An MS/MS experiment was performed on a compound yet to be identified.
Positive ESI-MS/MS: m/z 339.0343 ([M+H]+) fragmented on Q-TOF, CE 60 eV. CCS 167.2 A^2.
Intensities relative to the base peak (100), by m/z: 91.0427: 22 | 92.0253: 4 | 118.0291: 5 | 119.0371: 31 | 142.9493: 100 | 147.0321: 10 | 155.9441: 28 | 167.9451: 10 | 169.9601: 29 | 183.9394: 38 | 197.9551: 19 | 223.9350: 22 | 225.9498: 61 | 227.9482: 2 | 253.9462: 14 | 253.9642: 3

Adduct [M+H]+ -> M = 339.0343 - 1.0073 = 338.0270 Da
The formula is C14H15BrN2O3 (+1.2 ppm, RDBE 8).
My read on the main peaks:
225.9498 C8H5BrNO2+, loss of C6H11NO
183.9394 C6H3BrNO+, loss of C8H13NO2
169.9601 C6H5BrN+, loss of C8H11NO3
142.9493 C5H4Br+, loss of C9H12N2O3
119.0371 C7H5NO+, loss of C7H11BrNO2
Parts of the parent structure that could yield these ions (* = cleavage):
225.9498 *c1cc2c(cc1Br)NC(=O)CO2
Record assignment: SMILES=O=C1COc2cc(C(=O)N(C)CC(=C)C)c(Br)cc2N1; formula=C14H15BrN2O3
